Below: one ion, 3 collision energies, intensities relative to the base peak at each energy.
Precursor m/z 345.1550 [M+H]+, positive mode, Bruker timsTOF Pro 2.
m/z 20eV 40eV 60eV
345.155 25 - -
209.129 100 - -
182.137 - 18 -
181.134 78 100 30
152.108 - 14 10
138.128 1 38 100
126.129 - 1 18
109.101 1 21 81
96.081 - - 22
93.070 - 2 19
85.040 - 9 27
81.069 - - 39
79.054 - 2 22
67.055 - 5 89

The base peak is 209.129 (C11H17N2O2+) when the collision energy is low and 138.128 (C9H16N+) when it is high.
1. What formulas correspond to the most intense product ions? 209.129 C11H17N2O2+, 181.134 C10H17N2O+, 152.108 C9H14NO+, 138.128 C9H16N+, 126.129 C8H16N+, 109.101 C8H13+, 96.081 C6H10N+, 93.070 C7H9+
2. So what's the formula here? C17H20N4O4
3. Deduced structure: O=C1NC2(CCCCCCC2)C(=O)N1Cc1nc(-c2ccoc2)no1
